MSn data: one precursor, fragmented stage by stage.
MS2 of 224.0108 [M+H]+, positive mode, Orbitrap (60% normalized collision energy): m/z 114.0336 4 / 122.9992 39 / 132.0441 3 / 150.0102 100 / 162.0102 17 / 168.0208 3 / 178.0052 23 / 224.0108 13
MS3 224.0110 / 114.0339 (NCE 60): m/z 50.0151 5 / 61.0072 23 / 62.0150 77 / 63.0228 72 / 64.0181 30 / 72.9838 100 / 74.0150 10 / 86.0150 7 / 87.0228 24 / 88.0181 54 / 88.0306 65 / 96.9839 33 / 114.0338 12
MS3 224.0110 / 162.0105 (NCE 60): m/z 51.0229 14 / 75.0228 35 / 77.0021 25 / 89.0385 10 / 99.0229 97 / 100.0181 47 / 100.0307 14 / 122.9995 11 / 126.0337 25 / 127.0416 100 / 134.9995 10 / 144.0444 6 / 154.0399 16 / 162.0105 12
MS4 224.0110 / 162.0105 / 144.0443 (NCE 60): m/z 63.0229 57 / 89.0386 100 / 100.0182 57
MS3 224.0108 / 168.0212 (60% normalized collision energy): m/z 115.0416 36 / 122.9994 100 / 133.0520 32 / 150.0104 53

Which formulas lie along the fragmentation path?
C10H7ClNO3+, minus C2H3ClO3 gives C8H4N+
C10H7ClNO3+, minus CH2O3 gives C9H5ClN+
C10H7ClNO3+, minus C2O2 gives C8H7ClNO+
{"formula": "C10H6ClNO3", "smiles": "O=C(O)c1c[nH]c2ccc(Cl)cc2c1=O", "name": "6-Chloro-4-hydroxyquinoline-3-carboxylic acid"}
